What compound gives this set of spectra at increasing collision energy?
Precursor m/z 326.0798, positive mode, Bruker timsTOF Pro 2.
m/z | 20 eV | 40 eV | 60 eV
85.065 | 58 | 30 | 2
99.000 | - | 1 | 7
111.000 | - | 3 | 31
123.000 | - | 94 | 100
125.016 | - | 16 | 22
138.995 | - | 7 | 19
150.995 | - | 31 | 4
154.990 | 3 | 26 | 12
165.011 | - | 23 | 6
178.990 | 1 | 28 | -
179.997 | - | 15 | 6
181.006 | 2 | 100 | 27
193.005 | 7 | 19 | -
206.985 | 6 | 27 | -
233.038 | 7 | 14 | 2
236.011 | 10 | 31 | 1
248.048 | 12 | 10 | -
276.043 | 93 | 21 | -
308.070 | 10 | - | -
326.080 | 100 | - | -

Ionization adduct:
[M+H]+
Write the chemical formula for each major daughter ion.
308.070 C15H15ClNO4+, 276.043 C14H11ClNO3+, 248.048 C13H11ClNO2+, 236.011 C11H7ClNO3+, 206.985 C10H4ClO3+, 181.006 C9H6ClO2+, 179.997 C9H5ClO2+, 178.990 C9H4ClO2+
MolecularFormula:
C15H16ClNO5
Structure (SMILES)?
COCC(C)(O)CNC(=O)c1cc(=O)c2cc(Cl)ccc2o1
